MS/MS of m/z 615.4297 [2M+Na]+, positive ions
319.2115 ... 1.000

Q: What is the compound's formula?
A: C15H28N4O2
Q: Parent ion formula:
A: C30H56N8NaO4+
Q: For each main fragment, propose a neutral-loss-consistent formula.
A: 319.2115 C15H28N4NaO2+
Q: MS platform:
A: Bruker timsTOF Pro 2
Q: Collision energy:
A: stepped 20/40/60 eV
Q: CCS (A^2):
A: 269.3
